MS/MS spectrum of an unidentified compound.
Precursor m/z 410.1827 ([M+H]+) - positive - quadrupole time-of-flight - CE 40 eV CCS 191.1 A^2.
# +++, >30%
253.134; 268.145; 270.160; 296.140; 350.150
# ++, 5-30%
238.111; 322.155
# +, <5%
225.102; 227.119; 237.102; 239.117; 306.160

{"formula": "C21H23N5O4", "groups": "amide; imide; methoxy; urea; benzene ring; piperidine; pyrimidine", "name": "(5S)-5-(2-{4-[4-(2-methoxyphenyl)pyrimidin-2-yl]piperidin-1-yl}-2-oxoethyl)imidazolidine-2,4-dione", "smiles": "c1ccc(-c2ccnc(C3CCN(C(=O)CC4NC(=O)NC4=O)CC3)n2)c(OC)c1"}
